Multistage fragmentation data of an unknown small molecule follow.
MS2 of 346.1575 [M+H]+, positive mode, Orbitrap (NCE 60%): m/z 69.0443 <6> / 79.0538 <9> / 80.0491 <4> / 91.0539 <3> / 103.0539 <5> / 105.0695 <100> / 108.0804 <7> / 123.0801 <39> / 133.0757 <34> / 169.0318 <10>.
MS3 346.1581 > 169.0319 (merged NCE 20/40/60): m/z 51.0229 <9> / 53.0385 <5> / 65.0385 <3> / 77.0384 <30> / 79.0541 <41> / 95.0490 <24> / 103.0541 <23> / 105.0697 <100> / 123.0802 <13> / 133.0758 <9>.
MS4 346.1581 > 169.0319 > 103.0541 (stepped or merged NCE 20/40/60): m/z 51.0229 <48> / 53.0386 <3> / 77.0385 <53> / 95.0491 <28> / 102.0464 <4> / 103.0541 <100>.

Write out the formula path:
C18H24N3O2S+ -(C10H15N3)-> C8H9O2S+ -(H2O2S)-> C8H7+
Q: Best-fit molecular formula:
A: C18H23N3O2S
Q: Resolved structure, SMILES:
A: Cc1ccc(S(=O)(=O)N2C3CCC2CC(n2ccnc2)C3)c(C)c1
